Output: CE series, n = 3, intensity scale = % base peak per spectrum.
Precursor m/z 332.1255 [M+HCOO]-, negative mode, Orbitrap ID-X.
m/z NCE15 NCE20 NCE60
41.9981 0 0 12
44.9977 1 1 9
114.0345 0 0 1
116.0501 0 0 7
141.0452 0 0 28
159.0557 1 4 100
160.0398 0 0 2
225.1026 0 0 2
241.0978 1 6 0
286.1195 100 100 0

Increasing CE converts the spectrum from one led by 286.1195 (C15H16N3O3-) to one led by 159.0557 (C9H7N2O-).
1. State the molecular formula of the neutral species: C15H17N3O3
2. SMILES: c1(C(=O)N2CCC(O)(C(N)=O)CC2)cccc2cc[nH]c12
